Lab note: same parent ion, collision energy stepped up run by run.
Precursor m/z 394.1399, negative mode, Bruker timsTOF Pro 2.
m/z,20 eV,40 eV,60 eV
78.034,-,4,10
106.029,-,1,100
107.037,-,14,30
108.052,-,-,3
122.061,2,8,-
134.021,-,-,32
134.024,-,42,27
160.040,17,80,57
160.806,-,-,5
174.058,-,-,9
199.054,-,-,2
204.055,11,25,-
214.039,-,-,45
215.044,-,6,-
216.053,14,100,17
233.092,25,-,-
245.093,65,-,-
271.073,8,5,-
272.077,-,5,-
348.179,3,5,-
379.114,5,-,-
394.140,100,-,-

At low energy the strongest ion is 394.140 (C21H20N3O5-), but at high energy 106.029 (C6H4NO-) outgrows it.
{"adduct": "[M-H]-", "fragments": "245.093 C13H13N2O3-; 233.092 C12H13N2O3-; 216.053 C11H8N2O3-; 160.040 C9H6NO2-; 134.024 C7H4NO2-; 107.037 C6H5NO-; 106.029 C6H4NO-", "formula": "C21H21N3O5", "smiles": "c1cc(OC)ccc1NC(=O)CN(CC)C(=O)c1ccc2c(c1)C(=O)N(C)C2=O"}
